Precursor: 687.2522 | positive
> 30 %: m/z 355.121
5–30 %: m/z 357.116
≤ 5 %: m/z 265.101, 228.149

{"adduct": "[2M+Na]+", "formula": "C16H20N4O2S", "precursor_ion": "C32H40N8NaO4S2+", "instrument": "Bruker timsTOF Pro 2", "collision_energy": "60 eV", "ccs": "244.2"}
